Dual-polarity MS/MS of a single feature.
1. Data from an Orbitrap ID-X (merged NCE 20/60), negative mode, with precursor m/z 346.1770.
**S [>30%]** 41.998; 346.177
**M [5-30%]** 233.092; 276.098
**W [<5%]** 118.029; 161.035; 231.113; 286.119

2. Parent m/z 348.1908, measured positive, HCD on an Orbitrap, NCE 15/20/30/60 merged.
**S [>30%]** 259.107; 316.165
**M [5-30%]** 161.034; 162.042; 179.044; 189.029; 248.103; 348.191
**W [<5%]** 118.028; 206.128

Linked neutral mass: 347.1843 from 346.1770 as [M-H]-; 347.1835 from 348.1908 as [M+H]+
FORMULA	C18H25N3O4
FRAGMENTS	from the [M+H]+ precursor, 316.165 C17H22N3O3+, 259.107 C14H15N2O3+, 189.029 C9H5N2O3+, 162.042 C8H6N2O2+, 161.034 C8H5N2O2+
SMILES	CCCCCn1c(=O)[nH]c2cc(C(=O)NCCCOC)ccc2c1=O
